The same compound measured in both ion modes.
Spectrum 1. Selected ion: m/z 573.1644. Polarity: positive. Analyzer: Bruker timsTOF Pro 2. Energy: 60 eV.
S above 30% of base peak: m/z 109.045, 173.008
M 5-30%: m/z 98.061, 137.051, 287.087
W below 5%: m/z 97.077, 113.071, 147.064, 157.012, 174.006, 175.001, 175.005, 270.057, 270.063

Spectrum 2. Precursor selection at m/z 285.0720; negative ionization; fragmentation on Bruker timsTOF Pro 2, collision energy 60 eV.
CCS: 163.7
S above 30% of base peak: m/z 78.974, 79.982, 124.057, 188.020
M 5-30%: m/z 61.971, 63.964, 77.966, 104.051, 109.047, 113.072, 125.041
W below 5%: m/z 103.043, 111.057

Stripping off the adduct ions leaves 286.0786 from 573.1644 as [2M+H]+, 286.0793 from 285.0720 as [M-H]-.
Q: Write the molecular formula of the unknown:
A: C12H15FN2O3S
Q: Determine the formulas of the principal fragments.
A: from the [M-H]- precursor, 188.020 C7H7FNO2S-; 79.982 H2NO2S-; 78.974 HNO2S-; 77.966 NO2S-; 63.964 O2S-
Q: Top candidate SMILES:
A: Cc1cc(S(=O)(=O)NC2CCC(=O)NC2)ccc1F
Q: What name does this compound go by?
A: 4-fluoro-3-methyl-N-(6-oxopiperidin-3-yl)benzene-1-sulfonamide
